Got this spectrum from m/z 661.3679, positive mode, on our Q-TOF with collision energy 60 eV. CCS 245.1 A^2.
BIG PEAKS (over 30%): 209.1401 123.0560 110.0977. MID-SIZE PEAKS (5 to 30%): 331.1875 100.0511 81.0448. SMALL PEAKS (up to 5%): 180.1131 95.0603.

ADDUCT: [2M+H]+
FORMULA: C16H22N6O2
FRAGMENTS: 331.1875 C16H23N6O2+, 209.1401 C10H17N4O+, 123.0560 C6H7N2O+, 110.0977 C7H12N+, 81.0448 C4H5N2+
SMILES: Cn1c(C2C(C3CC3)CCN2C(=O)CCc2c[nH]cn2)n[nH]c1=O
NAME: 3-{3-cyclopropyl-1-[3-(1H-imidazol-4-yl)propanoyl]pyrrolidin-2-yl}-4-methyl-4,5-dihydro-1H-1,2,4-triazol-5-one
